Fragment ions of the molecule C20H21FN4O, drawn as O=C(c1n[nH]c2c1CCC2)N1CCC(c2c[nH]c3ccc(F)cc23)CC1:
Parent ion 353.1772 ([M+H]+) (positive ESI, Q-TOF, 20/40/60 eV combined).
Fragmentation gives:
abundant (> 30 %): 135.056 [C7H7N2O+] 353.178 [C20H22FN4O+]. less abundant (5–30 %): 77.039 [C6H5+] 219.130 [C13H16FN2+]. low abundance (≤ 5 %): 84.081 [C5H10N+].
